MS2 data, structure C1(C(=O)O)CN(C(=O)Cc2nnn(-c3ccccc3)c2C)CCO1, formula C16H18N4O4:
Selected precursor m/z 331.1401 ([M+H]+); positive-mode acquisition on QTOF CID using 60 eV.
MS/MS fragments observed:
high (>30%): [143.073,144.082]
mid (5-30%): [77.039 [C6H5+],103.055,115.055,117.071,128.050,130.066]
